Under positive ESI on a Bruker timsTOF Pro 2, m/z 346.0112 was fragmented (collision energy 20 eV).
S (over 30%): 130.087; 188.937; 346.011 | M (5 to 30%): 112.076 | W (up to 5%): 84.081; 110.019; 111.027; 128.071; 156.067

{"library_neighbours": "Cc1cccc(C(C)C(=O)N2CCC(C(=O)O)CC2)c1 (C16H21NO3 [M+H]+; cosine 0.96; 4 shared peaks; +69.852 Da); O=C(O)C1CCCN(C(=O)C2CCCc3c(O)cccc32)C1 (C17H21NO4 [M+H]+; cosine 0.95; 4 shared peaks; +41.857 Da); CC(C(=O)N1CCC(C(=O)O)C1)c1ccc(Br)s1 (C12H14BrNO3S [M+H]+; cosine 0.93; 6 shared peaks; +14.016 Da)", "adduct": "[M+H]+", "formula": "C13H16BrNO3S", "fragments": "188.937 C6H6BrS+, 130.087 C6H12NO2+, 128.071 C6H10NO2+, 112.076 C6H10NO+", "smiles": "CC(C(=O)N1CCC(C(=O)O)CC1)c1ccc(Br)s1"}
